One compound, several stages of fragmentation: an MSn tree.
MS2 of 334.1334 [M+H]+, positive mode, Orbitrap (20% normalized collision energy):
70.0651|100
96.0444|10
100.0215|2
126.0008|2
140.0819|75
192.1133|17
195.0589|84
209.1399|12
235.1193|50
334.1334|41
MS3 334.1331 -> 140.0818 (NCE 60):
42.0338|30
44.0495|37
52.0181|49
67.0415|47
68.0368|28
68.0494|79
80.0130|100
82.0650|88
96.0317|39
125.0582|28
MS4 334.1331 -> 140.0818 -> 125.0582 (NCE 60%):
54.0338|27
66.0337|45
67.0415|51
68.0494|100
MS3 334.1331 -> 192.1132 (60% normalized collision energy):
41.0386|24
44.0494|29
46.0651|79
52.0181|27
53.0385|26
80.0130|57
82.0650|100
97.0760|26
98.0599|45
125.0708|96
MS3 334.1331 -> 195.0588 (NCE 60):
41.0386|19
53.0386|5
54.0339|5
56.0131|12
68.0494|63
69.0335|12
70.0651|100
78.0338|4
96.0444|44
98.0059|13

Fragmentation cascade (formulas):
C15H20N5O2S+ -(C9H10N2OS)-> C6H10N3O+ -(CH3)-> C5H7N3O+
C15H20N5O2S+ -(C5H6N2OS)-> C10H14N3O+
C15H20N5O2S+ -(C6H9N3O)-> C9H11N2OS+
Which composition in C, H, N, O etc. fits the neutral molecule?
C15H19N5O2S
Translate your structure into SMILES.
CN(C)c1ccc(OC2CCN(C(=O)Nc3cccs3)C2)nn1
